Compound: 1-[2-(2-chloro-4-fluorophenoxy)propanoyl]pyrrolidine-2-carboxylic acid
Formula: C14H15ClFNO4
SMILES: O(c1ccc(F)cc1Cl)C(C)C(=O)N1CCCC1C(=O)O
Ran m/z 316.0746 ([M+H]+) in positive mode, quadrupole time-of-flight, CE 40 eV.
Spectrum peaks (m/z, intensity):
70.066 33
109.045 43
116.071 11
126.092 16
138.048 25
142.087 12
145.022 21
173.017 100
